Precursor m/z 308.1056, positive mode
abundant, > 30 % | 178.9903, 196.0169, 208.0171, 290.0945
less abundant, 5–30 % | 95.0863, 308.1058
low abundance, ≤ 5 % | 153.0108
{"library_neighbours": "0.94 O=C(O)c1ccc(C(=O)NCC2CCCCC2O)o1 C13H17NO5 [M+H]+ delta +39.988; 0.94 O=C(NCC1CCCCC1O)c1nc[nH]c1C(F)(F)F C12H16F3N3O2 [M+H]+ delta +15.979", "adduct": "[M+H]+", "formula": "C16H18ClNO3", "precursor_ion": "C16H19ClNO3+", "smiles": "O=C(NCC1(CO)CCCC1)c1cc2cc(Cl)ccc2o1", "instrument": "Bruker timsTOF Pro 2", "collision_energy": "20 eV", "ccs": "174.8"}
